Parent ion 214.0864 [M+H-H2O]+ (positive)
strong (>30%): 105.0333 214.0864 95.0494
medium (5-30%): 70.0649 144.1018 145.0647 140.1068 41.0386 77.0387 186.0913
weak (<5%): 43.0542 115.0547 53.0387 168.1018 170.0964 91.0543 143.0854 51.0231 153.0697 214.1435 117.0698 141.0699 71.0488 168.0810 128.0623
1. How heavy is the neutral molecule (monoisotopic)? 231.0895
2. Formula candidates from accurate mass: C13H13NO3 (+0.6 ppm), C6H13N7OS (-2.3 ppm), C8H16F3NOS (-3.4 ppm), C8H14ClN5O (+4.3 ppm); 7 CHNOPSFCl formulas within 5 ppm
3. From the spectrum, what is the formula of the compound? C13H13NO3
4. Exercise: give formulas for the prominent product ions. 145.0647 C10H9O+; 105.0333 C7H5O+; 95.0494 C6H7O+; 70.0649 C4H8N+; 41.0386 C3H5+
5. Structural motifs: carboxylic acid; amide; benzene ring; pyrrolidine
6. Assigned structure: O=C(c1ccccc1)N1CC2CC1(C(=O)O)C2
7. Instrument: Orbitrap ID-X
8. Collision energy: merged NCE 20/30/60
